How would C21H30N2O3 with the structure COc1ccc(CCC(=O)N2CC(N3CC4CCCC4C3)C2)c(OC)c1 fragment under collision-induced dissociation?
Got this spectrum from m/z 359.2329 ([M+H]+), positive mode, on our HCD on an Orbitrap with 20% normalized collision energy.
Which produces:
124.112(3) (C8H14N+)
150.128(48) (C10H16N+)
151.075(3) (C9H11O2+)
167.154(17) (C10H19N2+)
359.234(100) (C21H31N2O3+)
